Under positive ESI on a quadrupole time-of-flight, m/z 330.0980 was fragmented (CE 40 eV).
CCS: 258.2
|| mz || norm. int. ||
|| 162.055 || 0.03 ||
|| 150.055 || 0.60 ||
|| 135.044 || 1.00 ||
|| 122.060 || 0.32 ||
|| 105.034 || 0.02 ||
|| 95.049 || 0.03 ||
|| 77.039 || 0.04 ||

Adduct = [M+H]+
Neutral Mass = 329.0899
Precursor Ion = C17H16NO6+
Fragments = 150.055 C8H8NO2+; 135.044 C8H7O2+; 122.060 C7H8NO+; 77.039 C6H5+
Diagnostic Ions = 135.044 = methylenedioxybenzyl or methoxybenzoyl; 105.034 = benzoyl; 77.039 = phenyl
Formula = C17H15NO6
Rdbe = 11
Groups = carboxylic acid, amide, methoxy, benzene ring
Smiles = COc1ccc(NC(=O)Cc2ccc3c(c2)OCO3)c(C(=O)O)c1
